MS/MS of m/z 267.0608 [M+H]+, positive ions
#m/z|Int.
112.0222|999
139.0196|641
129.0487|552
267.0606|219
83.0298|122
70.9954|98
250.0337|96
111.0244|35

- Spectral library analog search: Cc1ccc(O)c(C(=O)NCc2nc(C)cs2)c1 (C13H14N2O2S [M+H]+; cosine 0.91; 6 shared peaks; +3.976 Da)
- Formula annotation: C12H11FN2O2S
- Interpreted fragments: 250.0337 C12H9FNO2S+, 139.0196 C7H4FO2+, 83.0298 C5H4F+
- Precursor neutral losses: H3N (ammonia) to 250.0337
- Putative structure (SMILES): c1(F)cccc(O)c1C(=O)NCc1csc(C)n1
- Instrument: Bruker timsTOF Pro 2
- Energy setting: 20/40/60 eV combined
